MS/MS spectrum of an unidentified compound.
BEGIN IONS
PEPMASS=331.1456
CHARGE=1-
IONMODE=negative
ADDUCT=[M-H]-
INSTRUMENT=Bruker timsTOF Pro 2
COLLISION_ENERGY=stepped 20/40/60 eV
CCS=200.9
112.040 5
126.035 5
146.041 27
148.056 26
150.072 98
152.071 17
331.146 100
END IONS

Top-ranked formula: C18H21FN2O3. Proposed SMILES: c1cc(F)cc2c1N(C(=O)C1CCC(C(=O)O)N1C1CC1)CCC2.
